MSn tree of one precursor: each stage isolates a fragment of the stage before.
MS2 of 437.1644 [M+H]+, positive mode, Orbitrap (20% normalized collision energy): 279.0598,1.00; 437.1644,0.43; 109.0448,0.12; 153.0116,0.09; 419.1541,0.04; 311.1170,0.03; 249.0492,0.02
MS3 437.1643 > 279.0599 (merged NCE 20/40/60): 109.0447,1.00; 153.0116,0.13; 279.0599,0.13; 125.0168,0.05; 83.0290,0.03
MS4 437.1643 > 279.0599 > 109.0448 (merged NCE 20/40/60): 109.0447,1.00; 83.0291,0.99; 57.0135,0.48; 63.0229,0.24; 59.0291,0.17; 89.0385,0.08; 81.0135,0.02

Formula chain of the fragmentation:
C20H26FN4O4S+ -(C7H14N2O2)-> C13H12FN2O2S+ -(C6H6N2O2S)-> C7H6F+
Question: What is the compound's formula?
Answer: C20H25FN4O4S
Question: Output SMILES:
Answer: CCOC(=O)N1CCN(C(=O)CSc2ncc(CO)n2Cc2ccc(F)cc2)CC1
